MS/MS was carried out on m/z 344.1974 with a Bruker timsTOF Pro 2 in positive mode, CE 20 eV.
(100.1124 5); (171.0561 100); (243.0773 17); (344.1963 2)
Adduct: [M+H]+
Neutral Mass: 343.1896
Candidate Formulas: C19H25N3O3 (+1.5 ppm), C14H25F4N3O2 (+5.3 ppm), C17H22FN7 (-5.7 ppm), C14H31F2N3S2 (-7.6 ppm); 39 CHNOPSFCl formulas within 10 ppm
Formula: C19H25N3O3
Fragments: 243.0773 C13H11N2O3+, 171.0561 C10H7N2O+, 100.1124 C6H14N+
Smiles: CC(OC(=O)c1cnn(-c2ccccc2)c1)C(=O)N(C(C)C)C(C)C
Name: 1-[bis(propan-2-yl)carbamoyl]ethyl 1-phenyl-1H-pyrazole-4-carboxylate
